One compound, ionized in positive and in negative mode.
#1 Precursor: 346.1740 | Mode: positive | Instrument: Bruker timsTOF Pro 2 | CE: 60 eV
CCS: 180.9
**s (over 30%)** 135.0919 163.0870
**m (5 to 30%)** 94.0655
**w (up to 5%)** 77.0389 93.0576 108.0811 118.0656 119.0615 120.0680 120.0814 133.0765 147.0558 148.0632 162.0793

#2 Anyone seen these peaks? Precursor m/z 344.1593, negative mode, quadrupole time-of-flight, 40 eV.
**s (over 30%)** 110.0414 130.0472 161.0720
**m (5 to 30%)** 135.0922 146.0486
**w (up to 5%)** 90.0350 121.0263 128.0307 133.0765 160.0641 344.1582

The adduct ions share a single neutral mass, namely 345.1667 from 346.1740 as [M+H]+; 345.1666 from 344.1593 as [M-H]-.
1. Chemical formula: C16H22F3N3O2
2. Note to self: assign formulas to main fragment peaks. from the [M+H]+ precursor, 163.0870 C9H11N2O+, 135.0919 C8H11N2+, 108.0811 C7H10N+, 94.0655 C6H8N+
3. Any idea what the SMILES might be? COC1(C(F)(F)F)CCN(C(=O)Nc2c(C)cc(C)nc2C)CC1
